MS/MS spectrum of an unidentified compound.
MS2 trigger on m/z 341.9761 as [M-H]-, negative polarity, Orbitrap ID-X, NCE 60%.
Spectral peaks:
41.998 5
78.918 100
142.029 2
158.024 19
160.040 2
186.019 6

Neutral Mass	342.9844
Fragments	186.019 C10H4NO3-; 158.024 C9H4NO2-; 78.918 Br-
Formula	C16H10BrNO3
Rdbe	12
Name	3-bromo-N-(2-oxo-2H-chromen-6-yl)benzamide
Smiles	O=C(Nc1ccc2oc(=O)ccc2c1)c1cccc(Br)c1
